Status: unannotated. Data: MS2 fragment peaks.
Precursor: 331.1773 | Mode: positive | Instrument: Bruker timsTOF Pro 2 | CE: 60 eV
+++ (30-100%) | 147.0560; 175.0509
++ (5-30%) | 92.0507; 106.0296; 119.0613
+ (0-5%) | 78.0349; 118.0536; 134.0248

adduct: [M+H]+
formula: C17H22N4O3
smiles: c1occc1-c1nn(C)cc1C(=O)N1CCC(N2CCOCC2)C1
